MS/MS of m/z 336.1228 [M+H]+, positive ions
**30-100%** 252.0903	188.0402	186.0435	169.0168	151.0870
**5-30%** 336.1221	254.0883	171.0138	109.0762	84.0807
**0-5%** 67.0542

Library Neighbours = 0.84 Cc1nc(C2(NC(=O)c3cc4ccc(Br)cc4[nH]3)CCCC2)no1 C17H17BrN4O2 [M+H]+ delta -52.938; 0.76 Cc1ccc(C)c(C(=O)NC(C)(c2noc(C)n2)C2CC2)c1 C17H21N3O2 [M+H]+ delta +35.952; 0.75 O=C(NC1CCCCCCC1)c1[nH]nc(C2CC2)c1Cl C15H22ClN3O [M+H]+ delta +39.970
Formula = C15H18ClN5O2
Precursor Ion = C15H19ClN5O2+
Smiles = Cc1nc(C2(NC(=O)c3[nH]nc(C4CC4)c3Cl)CCCC2)no1
Name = 4-chloro-3-cyclopropyl-N-[1-(5-methyl-1,2,4-oxadiazol-3-yl)cyclopentyl]-1H-pyrazole-5-carboxamide
Instrument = Bruker timsTOF Pro 2
Collision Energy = 20 eV
Ccs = 178.3
